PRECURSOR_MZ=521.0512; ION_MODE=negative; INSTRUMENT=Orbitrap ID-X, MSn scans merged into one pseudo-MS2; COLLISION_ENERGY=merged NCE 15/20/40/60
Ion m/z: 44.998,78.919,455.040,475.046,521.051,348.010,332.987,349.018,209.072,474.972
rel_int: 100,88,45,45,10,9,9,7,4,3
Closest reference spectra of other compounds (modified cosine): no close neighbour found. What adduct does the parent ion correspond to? [M+HCOO]-. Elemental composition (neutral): C22H19BrF2N2O3. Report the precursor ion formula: C23H20BrF2N2O5-. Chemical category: Benzenoids > Benzene and substituted derivatives > Benzoic acids and derivatives. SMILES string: CNC(=O)c1ccc(C)c(-n2c(C)cc(OCc3ccc(F)cc3F)c(Br)c2=O)c1.
